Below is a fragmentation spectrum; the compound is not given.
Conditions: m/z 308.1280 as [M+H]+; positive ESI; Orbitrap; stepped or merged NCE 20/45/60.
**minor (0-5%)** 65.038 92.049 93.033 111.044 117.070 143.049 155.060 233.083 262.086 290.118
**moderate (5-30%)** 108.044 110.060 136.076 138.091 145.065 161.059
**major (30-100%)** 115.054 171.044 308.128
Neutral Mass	307.1208
Precursor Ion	C19H18NO3+
Fragments	171.044 C11H7O2+, 138.091 C8H12NO+, 115.054 C9H7+, 110.060 C6H8NO+, 108.044 C6H6NO+
Formula	C19H17NO3
Rdbe	12
Groups	amide, phenol, benzene ring
Smiles	CCOc1ccc(NC(=O)c2cc3ccccc3cc2O)cc1
